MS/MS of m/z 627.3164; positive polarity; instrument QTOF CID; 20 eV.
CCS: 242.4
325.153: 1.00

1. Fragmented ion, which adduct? [2M+Na]+
2. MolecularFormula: C17H22N2O3
3. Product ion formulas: 325.153 C17H22N2NaO3+
